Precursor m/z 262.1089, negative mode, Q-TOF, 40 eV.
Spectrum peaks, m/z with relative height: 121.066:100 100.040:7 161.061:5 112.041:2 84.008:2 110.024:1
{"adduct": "[M-H]-", "neutral_mass": "263.1158", "precursor_ion": "C14H16NO4-", "fragments": "161.061 C10H9O2-; 121.066 C8H9O-; 100.040 C4H6NO2-", "formula": "C14H17NO4", "rdbe": "7", "groups": "carboxylic acid, amide, benzene ring", "smiles": "Cc1ccc(C)c(OCC(=O)NC2(C(=O)O)CC2)c1"}
